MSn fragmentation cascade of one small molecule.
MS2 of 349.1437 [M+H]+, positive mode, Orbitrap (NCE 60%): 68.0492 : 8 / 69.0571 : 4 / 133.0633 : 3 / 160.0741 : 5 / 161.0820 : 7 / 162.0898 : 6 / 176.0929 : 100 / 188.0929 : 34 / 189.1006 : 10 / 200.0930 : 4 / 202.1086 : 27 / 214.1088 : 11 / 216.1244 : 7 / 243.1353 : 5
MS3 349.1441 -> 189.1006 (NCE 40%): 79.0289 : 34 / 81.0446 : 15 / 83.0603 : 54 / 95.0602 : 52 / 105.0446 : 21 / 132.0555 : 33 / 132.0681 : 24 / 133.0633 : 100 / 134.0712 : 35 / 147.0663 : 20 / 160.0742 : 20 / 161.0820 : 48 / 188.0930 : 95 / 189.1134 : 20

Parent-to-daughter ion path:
C15H21N6O2S+ -(C6H10NO2S)-> C9H11N5+
formula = C15H20N6O2S
smiles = Cc1cnn(-c2cc(N3CCN(S(=O)(=O)C4CC4)CC3)ncn2)c1
name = 4-[4-(cyclopropanesulfonyl)piperazin-1-yl]-6-(4-methyl-1H-pyrazol-1-yl)pyrimidine
